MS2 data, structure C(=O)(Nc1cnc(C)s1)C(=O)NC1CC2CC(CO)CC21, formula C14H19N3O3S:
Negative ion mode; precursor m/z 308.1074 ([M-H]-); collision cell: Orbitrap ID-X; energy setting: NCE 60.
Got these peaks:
5-30%: [57.9751	178.0437 [C8H8N3S-]]
above 30% of base peak: [41.9981 [CNO-]	86.0064 [C3H4NS-]	113.0174 [C4H5N2S-]]
